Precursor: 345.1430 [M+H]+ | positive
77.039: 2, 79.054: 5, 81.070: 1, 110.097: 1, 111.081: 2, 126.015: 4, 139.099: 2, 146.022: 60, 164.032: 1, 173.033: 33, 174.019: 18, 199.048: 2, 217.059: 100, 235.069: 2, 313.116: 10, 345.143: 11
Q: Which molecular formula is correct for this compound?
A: C16H19F3N2O3
Q: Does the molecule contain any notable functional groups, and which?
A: amide; methoxy; pyridine; morpholine; trifluoromethyl
Q: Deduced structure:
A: COC1CCC2OCCN(C(=O)c3ccc(C(F)(F)F)cn3)C2C1
Q: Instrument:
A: Bruker timsTOF Pro 2
Q: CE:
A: stepped 20/40/60 eV
Q: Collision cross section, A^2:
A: 174.1
